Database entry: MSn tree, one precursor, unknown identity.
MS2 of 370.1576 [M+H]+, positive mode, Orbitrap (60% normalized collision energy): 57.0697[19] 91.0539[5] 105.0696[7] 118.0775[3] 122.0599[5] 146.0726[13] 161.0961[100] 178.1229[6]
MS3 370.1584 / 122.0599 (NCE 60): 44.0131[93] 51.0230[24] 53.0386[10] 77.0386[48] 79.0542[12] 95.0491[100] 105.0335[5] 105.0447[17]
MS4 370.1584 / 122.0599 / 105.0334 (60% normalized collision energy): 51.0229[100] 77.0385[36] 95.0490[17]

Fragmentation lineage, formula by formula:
C20H24N3O2S+, minus C13H16N2OS gives C7H8NO+, minus H3N gives C7H5O+
Molecular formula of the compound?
C20H23N3O2S
Tentative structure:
c1cc(NC(C)=O)ccc1NC(=S)NC(=O)c1ccc(C(C)(C)C)cc1
Exam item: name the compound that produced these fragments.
Tenovin-1
